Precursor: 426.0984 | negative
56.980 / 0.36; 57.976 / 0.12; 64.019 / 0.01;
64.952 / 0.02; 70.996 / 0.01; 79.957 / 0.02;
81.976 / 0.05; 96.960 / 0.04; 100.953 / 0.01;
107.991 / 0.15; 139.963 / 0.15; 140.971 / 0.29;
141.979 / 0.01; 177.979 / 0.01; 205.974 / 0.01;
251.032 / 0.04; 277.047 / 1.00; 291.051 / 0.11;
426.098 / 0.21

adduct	[M-H]-
formula	C18H25N3O3S3
fragments	277.047 C13H13N2OS2-; 251.032 C11H11N2OS2-; 107.991 C5H2NS-
name	4-[4-METHYL-5-(PYRROLIDINE-1-CARBONYL)-1,3-THIAZOL-2-YL]-N-(2-METHYLBUTAN-2-YL)THIOPHENE-2-SULFONAMIDE
smiles	C1CCCN1C(=O)c1sc(-c2csc(S(=O)(=O)NC(C)(C)CC)c2)nc1C
instrument	Orbitrap ID-X, MSn scans merged into one pseudo-MS2
collision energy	stepped or merged NCE 20/40/60
